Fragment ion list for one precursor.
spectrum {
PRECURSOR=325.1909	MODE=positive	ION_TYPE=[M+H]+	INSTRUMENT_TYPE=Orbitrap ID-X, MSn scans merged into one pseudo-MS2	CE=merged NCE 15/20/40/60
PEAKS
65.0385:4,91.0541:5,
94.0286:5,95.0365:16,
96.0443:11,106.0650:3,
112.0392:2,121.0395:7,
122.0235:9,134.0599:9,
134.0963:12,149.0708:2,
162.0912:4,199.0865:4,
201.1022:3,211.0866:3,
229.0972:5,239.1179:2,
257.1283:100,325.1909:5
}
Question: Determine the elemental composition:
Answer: C20H24N2O2
Question: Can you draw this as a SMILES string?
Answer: CCN(C(=O)c1ccnc(OC2CCCC2)c1)c1ccccc1C
Question: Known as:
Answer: 2-(cyclopentyloxy)-N-ethyl-N-(o-tolyl)isonicotinamide
